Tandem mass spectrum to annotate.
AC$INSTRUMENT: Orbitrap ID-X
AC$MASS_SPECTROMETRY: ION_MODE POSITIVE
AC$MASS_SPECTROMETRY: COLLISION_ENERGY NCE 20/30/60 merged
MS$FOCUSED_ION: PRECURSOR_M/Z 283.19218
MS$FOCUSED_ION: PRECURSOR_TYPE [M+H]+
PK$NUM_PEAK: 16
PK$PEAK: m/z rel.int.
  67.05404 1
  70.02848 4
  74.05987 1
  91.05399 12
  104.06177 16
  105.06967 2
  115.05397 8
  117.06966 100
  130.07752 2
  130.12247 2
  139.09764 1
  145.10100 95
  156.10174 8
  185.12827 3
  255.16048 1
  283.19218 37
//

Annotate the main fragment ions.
145.10100 C11H13+, 117.06966 C9H9+, 115.05397 C9H7+, 104.06177 C8H8+, 91.05399 C7H7+
Identify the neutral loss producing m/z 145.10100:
C6H10N4
Signature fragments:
91.05399 = benzyl/tropylium
Anyone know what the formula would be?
C17H22N4
Elucidated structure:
c1nc2n(n1)CC(NCc1ccc(C3CCC3)cc1)CC2
